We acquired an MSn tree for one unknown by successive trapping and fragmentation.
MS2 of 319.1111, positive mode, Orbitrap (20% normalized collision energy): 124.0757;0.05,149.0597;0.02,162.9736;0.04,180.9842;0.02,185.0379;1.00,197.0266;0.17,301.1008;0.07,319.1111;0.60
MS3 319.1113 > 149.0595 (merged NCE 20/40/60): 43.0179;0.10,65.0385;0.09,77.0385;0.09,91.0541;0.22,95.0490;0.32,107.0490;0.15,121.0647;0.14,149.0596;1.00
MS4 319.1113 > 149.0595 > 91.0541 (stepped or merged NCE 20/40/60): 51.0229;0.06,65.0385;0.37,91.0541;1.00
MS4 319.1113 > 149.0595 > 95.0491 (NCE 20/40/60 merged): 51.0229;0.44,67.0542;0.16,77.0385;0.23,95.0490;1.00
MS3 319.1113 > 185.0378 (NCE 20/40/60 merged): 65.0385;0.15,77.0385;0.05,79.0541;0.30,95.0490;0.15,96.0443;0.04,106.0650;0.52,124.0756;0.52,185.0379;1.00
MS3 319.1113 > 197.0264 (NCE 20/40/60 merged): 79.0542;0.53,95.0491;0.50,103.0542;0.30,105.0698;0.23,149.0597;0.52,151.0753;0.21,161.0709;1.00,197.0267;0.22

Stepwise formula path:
C16H19N2O3S+ -(C9H10O)-> C7H9N2O2S+
C16H19N2O3S+ -(C7H10N2)-> C9H9O3S+
{"adduct": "[M+H]+", "formula": "C16H18N2O3S", "smiles": "Cc1cccnc1CNS(=O)(=O)c1ccc2c(c1)CC(C)O2"}
